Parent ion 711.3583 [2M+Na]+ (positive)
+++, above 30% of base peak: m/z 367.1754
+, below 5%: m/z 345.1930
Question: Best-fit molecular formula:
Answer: C18H24N4O3
Question: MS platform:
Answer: Bruker timsTOF Pro 2
Question: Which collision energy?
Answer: 20 eV
Question: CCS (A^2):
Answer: 274.0
